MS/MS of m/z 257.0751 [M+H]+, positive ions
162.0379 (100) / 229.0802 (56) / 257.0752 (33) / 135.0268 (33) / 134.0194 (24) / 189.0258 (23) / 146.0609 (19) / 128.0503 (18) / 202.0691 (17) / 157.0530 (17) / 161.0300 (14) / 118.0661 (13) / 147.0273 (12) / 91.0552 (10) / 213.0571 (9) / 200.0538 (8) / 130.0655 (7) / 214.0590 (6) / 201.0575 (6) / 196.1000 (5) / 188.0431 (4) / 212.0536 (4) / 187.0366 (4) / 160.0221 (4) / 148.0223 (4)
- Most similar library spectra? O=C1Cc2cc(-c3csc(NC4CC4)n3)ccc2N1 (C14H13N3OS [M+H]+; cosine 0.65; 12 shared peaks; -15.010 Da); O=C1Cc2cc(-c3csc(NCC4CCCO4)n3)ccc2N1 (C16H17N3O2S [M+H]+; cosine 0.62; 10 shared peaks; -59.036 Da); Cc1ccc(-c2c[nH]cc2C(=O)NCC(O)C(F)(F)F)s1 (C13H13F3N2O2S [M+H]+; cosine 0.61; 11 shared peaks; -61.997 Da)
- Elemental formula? C14H12N2OS
- Fingerprint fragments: 91.0552 = benzyl/tropylium
- Best-matching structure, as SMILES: O=C1Cc2cc(-c3csc(C4CC4)n3)ccc2N1
- Instrument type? Bruker timsTOF Pro 2
- Collision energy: 40 eV
- CCS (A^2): 162.2
